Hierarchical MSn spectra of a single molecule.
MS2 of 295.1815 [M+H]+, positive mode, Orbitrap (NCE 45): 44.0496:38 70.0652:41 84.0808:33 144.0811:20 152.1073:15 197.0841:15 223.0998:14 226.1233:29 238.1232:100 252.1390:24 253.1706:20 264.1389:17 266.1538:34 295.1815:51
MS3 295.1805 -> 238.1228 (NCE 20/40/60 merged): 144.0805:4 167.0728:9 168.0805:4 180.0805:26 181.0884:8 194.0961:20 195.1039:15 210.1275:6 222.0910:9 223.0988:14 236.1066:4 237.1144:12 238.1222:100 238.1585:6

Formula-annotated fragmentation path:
C19H23N2O+ -(C3H7N)-> C16H16NO+
Q: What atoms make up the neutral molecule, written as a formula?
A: C19H22N2O
Q: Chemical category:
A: Alkaloids and derivatives / Eburnan-type alkaloids
Q: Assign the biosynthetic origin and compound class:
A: Alkaloids; Tryptophan alkaloids
Q: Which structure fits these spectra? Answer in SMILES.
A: CCC12CCCN3CCc4c(n(c5ccccc45)C(=O)C1)C32
Q: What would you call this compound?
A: eburnamonine
